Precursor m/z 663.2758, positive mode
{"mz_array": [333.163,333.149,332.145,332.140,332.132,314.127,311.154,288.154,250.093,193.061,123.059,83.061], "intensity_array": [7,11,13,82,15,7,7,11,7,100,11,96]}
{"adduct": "[2M+H]+", "formula": "C17H18FN3O3", "fragments": "193.061 C9H9N2O3+; 123.059 C8H8F+; 83.061 C4H7N2+", "groups": "carboxylic acid, lactam, benzene ring, imidazole, aryl fluoride", "smiles": "Cn1ccnc1C1C(C(=O)O)CC(=O)N1CCc1ccccc1F", "name": "1-[2-(2-fluorophenyl)ethyl]-2-(1-methyl-1H-imidazol-2-yl)-5-oxopyrrolidine-3-carboxylic acid", "instrument": "Bruker timsTOF Pro 2", "collision_energy": "60 eV", "ccs": "243.3"}
